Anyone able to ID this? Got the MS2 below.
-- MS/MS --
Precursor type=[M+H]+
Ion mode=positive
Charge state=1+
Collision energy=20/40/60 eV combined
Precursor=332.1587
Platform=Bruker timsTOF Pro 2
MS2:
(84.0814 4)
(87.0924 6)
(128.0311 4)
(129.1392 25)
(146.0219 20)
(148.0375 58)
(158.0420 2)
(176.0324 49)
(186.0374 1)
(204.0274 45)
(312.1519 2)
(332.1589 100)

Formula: C15H20F3N3O2
Groups: amide, tertiary amine, pyridine, pyrrolidine, trifluoromethyl
Smiles: FC(F)(F)c1cccn(CC(=O)N2CC(C)C(N(C)C)C2)c1=O
